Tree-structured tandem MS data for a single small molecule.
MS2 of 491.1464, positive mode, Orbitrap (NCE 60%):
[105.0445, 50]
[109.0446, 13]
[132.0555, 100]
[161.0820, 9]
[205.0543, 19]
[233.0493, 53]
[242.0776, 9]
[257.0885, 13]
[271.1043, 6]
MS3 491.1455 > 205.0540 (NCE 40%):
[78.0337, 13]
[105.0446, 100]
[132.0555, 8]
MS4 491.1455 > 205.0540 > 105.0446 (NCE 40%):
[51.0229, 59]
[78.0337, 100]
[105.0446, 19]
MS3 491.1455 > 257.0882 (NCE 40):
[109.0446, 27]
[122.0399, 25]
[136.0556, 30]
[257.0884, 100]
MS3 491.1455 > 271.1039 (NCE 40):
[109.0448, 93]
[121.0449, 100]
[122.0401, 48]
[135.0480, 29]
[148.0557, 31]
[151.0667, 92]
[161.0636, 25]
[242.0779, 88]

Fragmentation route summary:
C25H21F2N6OS+ -(C16H12F2N2O)-> C9H9N4S+
C25H21F2N6OS+ -(C10H10N4OS)-> C15H11F2N2+
C25H21F2N6OS+ -(C9H8N4OS)-> C16H13F2N2+
1. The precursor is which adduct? [M+H]+
2. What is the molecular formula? C25H20F2N6OS
3. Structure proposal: Cn1c(SCC(=O)N2N=C(c3ccc(F)cc3)CC2c2ccc(F)cc2)nnc1-c1ccncc1
